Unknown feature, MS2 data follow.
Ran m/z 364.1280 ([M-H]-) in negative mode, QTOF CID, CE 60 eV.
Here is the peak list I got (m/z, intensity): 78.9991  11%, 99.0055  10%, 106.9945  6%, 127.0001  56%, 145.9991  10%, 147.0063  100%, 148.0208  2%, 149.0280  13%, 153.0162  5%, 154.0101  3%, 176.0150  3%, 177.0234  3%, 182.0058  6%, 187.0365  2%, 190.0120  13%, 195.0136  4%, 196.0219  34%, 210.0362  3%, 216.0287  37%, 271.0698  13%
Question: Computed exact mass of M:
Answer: 365.1351
Question: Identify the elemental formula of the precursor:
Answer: C18H17F3N3O2-
Question: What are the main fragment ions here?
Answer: 216.0287 C9H5F3NO2-; 147.0063 C6H2F3O-; 127.0001 C6HF2O-
Question: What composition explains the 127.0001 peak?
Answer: C6HF2O-
Question: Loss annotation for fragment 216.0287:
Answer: C9H12N2
Question: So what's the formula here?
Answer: C18H18F3N3O2
Question: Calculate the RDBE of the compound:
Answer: 10
Question: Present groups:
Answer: amide, phenol, tertiary amine, benzene ring, pyridine, piperidine, aryl fluoride
Question: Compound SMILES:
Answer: O=C(NC1CCN(Cc2ccncc2)CC1)c1cc(F)c(F)c(O)c1F
